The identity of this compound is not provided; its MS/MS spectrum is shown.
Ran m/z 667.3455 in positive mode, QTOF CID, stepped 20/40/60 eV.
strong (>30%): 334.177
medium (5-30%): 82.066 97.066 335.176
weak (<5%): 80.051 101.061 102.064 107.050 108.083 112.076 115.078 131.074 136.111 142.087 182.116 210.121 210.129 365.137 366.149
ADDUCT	[2M+H]+
NEUTRAL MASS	333.1689
PRECURSOR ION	C34H47N6O8+
FORMULA	C17H23N3O4
SMILES	CC(Oc1ccc(CO)cc1)c1cn(CC2(O)CCCOC2)nn1
